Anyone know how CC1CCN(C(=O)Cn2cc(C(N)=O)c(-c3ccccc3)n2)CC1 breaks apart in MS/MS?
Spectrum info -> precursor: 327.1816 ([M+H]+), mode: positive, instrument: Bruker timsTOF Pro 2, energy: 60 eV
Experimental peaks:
77.0405|67
98.0976|33
103.0552|26
104.0511|22
112.1134|69
116.0503|19
117.0573|33
119.0612|29
128.0507|100
130.0293|18
130.0657|63
132.0699|19
140.0506|22
144.0451|100
145.0765|45
155.0607|27
156.0449|30
157.0762|65
182.0731|20
183.0562|94
Collision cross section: 186.3
